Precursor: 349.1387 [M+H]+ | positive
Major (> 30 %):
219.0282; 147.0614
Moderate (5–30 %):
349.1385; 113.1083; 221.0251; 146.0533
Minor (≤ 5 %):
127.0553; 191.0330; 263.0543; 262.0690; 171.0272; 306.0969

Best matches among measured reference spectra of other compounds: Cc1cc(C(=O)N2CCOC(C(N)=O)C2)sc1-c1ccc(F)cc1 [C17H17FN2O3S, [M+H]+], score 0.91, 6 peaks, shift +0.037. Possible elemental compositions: C18H21FN2O2S (+1.9 ppm), C15H25FN2O2S2 (-7.8 ppm), C15H22F6S (-9.2 ppm); 86 CHNOPSFCl formulas within 10 ppm. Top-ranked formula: C18H21FN2O2S. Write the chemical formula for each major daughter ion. 219.0282 C12H8FOS+, 113.1083 C6H13N2+. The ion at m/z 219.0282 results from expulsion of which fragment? C6H14N2O. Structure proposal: Cc1cc(C(=O)N2CCN(CCO)CC2)sc1-c1ccc(F)cc1. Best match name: 2-{4-[5-(4-fluorophenyl)-4-methylthiophene-2-carbonyl]piperazin-1-yl}ethan-1-ol. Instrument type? Bruker timsTOF Pro 2. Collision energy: 20/40/60 eV combined. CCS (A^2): 193.6.
